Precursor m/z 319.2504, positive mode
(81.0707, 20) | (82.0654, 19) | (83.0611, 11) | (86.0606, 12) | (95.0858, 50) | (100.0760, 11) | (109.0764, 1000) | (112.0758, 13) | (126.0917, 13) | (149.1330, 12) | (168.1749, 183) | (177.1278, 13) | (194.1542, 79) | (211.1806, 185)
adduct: [M+H]+
candidate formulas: C15H31FN4O2 (+0.1 ppm), C17H35ClN2O (-2.1 ppm), C18H30N4O (+3.7 ppm); 8 CHNOPSFCl formulas within 10 ppm
formula: C18H30N4O
smiles: N1(C(=O)NC(C)c2ccn(C)n2)CCCC2(CCCCC2)CC1
instrument: Bruker timsTOF Pro 2
collision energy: 40 eV
